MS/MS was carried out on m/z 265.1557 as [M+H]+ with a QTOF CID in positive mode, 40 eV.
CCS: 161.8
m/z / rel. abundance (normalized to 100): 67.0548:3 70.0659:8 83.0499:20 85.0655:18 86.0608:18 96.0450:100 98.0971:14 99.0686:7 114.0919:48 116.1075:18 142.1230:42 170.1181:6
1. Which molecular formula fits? C14H20N2O3
2. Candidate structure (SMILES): CC(Oc1cccnc1)C(=O)N(C)CC1CCCO1
